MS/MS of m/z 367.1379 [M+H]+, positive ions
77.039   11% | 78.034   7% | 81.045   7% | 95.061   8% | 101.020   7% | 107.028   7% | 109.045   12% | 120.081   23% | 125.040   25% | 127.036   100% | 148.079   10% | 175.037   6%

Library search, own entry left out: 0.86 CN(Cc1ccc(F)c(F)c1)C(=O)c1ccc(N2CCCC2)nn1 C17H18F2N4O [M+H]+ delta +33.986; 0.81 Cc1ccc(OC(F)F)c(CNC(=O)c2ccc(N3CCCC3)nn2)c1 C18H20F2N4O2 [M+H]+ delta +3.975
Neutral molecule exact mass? 366.1304
Elemental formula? C17H17F3N4O2
Single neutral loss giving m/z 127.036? C10H13FN4O2
Q: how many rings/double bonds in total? 10
Enter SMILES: O=C(NCc1c(F)cccc1OC(F)F)c1ccc(N2CCCC2)nn1
Instrument: Bruker timsTOF Pro 2
Which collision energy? 60 eV
CCS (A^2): 189.2
